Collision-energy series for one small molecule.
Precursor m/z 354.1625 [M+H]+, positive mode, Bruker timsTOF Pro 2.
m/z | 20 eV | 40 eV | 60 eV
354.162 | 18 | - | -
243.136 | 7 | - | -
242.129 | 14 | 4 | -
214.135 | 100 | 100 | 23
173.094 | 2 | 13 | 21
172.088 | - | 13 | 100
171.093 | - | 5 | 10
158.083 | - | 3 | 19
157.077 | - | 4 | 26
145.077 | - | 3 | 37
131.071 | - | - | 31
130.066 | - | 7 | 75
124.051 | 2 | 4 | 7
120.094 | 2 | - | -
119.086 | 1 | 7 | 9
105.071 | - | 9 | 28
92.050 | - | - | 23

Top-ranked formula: C20H20FN3O2
Predicted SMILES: Cc1cnn(-c2ccccc2)c1NC(=O)C(C)(C)Oc1ccc(F)cc1
